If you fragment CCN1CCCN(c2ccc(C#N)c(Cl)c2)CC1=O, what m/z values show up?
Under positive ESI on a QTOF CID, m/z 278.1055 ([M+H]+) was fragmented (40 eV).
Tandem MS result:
strong (>30%): 179.037 [C9H8ClN2+]
medium (5-30%): 143.061 [C9H7N2+] 144.068 [C9H8N2+] 164.013
weak (<5%): 163.006 [C8H4ClN2+] 117.057 [C8H7N+] 72.082 [C4H10N+] 116.050 [C8H6N+]
CCS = 169.9
